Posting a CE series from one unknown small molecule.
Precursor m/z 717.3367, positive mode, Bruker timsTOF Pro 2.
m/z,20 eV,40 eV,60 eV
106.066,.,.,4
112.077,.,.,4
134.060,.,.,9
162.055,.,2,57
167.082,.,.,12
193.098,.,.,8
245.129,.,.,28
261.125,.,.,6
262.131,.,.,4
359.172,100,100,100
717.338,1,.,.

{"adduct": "[2M+H]+", "formula": "C18H22N4O4", "smiles": "CN(C(=O)c1cc(C2CC2)[nH]c(=O)c1)C1COCC1Oc1cnn(C)c1"}
